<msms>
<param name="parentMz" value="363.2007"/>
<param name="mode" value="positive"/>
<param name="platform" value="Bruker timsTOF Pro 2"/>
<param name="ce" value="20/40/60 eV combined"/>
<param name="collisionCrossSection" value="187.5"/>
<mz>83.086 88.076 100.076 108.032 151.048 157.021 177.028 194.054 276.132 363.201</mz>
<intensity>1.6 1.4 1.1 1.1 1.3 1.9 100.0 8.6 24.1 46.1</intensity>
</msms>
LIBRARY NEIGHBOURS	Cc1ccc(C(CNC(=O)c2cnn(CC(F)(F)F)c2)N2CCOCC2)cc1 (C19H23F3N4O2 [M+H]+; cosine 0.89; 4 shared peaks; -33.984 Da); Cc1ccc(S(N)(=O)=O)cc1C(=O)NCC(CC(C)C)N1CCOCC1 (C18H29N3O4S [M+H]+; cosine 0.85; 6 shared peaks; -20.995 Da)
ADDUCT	[M+H]+
FORMULA	C16H25F3N4O2
NEUTRAL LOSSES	C4H9NO (morpholine) to 276.132
RDBE	5
GROUPS	amide; tertiary amine; morpholine; pyrazole; trifluoromethyl
SMILES	CC(C)CC(CNC(=O)c1cnn(CC(F)(F)F)c1)N1CCOCC1
NAME	N-[4-methyl-2-(morpholin-4-yl)pentyl]-1-(2,2,2-trifluoroethyl)-1H-pyrazole-4-carboxamide
